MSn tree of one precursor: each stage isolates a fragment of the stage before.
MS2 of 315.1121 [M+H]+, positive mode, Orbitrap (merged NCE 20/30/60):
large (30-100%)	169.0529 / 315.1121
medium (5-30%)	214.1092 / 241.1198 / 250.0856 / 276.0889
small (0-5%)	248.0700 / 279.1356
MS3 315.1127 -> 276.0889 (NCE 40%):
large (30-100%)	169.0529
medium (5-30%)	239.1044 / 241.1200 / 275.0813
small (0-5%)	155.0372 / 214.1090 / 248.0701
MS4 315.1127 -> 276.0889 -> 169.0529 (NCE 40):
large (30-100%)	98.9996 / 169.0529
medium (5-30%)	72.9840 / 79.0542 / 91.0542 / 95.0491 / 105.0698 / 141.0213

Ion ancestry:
C15H16ClN6+ -(C3H3)-> C12H13ClN6+
FORMULA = C15H15ClN6
NAME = Pyraclonil
SMILES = C#CCN(C)c1c(C#N)cnn1-c1nn2c(c1Cl)CCCC2
